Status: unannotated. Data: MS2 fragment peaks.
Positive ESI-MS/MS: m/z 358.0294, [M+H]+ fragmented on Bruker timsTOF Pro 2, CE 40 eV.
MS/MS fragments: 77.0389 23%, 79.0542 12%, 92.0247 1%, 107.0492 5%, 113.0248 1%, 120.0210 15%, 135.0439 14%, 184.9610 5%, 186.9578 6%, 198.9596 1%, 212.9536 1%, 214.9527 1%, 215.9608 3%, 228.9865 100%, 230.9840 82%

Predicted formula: C14H16BrNO5
Proposed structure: COc1cc(CNC(=O)C2CC2C(=O)O)cc(Br)c1OC
